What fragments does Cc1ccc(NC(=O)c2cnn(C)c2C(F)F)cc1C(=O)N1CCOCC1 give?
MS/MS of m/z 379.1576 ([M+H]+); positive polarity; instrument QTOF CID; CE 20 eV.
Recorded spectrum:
114.055 | 5; 254.093 | 39; 272.083 | 8; 292.089 | 100; 339.146 | 24; 359.152 | 52; 379.158 | 71
CCS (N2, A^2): 192.6
